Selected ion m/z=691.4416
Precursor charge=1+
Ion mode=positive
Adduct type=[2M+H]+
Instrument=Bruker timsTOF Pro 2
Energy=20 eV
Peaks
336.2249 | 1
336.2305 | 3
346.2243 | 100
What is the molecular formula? C18H27N5O2
Product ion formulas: 346.2243 C18H28N5O2+
Total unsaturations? 8
